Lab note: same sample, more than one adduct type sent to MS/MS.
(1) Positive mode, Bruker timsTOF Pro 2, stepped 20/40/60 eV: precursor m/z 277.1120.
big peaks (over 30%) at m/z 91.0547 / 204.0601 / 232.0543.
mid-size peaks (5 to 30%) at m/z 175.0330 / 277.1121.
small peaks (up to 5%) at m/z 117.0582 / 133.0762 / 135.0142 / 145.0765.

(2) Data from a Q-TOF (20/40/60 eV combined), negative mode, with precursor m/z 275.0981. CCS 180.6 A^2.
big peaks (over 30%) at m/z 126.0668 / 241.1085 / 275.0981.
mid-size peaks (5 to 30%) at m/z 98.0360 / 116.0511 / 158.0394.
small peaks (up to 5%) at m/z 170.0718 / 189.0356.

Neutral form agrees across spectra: 276.1047 from 277.1120 as [M+H]+, 276.1054 from 275.0981 as [M-H]-.
{"formula": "C13H16N4OS", "fragments": "from the [M-H]- precursor, 158.0394 C5H8N3OS-", "smiles": "CCNC(=O)CNc1nnc(Cc2ccccc2)s1"}
